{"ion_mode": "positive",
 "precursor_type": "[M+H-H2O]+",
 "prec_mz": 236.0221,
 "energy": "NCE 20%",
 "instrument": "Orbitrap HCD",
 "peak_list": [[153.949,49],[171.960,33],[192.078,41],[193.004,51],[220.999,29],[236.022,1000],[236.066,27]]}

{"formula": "C10H8ClN3O3", "groups": "carboxylic acid; methoxy; pyridine; pyrazole; aryl chloride", "smiles": "COc1cc(C(=O)O)n(-c2ncccc2Cl)n1"}
